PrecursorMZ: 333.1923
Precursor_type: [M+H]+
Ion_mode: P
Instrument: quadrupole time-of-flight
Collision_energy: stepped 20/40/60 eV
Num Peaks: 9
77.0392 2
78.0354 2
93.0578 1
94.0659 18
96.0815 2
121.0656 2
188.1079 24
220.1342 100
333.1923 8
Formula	C17H24N4O3
Groups	methoxy; tertiary amine; benzene ring; pyrrolidine
Smiles	CCn1c(C2CC(OC)CN2CCOc2ccccc2)n[nH]c1=O
